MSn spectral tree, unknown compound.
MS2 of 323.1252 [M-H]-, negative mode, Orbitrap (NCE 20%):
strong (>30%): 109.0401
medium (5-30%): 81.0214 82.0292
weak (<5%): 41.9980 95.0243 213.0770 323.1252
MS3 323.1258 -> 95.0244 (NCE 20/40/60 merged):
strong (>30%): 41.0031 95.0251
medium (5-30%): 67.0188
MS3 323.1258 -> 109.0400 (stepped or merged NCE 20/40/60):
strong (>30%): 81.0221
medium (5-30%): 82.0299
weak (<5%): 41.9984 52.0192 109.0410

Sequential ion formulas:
C16H15N6O2- -(C12H12N4O)-> C4H3N2O-
C16H15N6O2- -(C11H10N4O)-> C5H5N2O-
1. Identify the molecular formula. C16H16N6O2
2. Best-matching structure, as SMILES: Cn1nccc1-c1cncc(CNC(=O)Cn2ncccc2=O)c1
